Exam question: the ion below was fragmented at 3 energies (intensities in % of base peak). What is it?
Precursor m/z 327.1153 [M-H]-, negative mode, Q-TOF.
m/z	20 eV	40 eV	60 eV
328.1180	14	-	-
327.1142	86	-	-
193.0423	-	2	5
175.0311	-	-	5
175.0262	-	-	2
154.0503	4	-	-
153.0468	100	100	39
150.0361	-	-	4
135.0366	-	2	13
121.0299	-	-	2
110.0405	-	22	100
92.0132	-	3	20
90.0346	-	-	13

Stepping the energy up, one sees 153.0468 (C7H6FN2O-) lose its lead to 110.0405 (C6H5FN-).
- Molecular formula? C18H17FN2O3
- Output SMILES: NC(=O)c1ccc(NC(=O)CC2OCCc3ccccc32)cc1F
